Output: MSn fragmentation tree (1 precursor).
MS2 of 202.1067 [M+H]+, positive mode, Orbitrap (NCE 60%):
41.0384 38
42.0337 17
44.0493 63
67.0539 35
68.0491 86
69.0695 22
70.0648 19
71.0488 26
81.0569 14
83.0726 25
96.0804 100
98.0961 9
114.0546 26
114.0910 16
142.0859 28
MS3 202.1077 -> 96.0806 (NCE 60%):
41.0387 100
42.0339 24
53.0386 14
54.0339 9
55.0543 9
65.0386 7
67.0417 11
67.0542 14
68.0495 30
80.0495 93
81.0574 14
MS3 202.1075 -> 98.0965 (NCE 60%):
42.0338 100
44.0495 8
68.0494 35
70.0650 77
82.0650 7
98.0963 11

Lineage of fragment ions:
C9H16NO4+ -(C3H6O4)-> C6H10N+
C9H16NO4+ -(C3H4O4)-> C6H12N+
formula: C9H15NO4
smiles: COC1CCCCN(CC(=O)O)C1=O
